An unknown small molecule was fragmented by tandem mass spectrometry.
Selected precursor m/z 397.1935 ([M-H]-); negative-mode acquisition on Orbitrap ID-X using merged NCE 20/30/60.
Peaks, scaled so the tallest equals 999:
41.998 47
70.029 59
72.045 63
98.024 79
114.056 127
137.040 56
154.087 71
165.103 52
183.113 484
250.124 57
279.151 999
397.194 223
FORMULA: C23H27FN2O3
SMILES: CC(O)(CNC(=O)C1CCCN(C(=O)Cc2ccccc2)C1)c1ccc(F)cc1
